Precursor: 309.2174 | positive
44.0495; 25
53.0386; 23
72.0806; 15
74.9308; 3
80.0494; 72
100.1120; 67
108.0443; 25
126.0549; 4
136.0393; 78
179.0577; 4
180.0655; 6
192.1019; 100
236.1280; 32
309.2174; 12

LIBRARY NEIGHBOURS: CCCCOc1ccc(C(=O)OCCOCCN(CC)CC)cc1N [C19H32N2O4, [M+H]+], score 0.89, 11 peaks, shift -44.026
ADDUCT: [M+H]+
NEUTRAL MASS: 308.2100
FORMULA: C17H28N2O3
CLASS: Benzene and substituted derivatives / Benzoic acids and derivatives
NAME: Oxybuprocaine
SMILES: CCCCOc1cc(C(=O)OCCN(CC)CC)ccc1N
INSTRUMENT: Orbitrap ID-X, MSn scans merged into one pseudo-MS2
COLLISION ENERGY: stepped or merged NCE 20/30/40/60
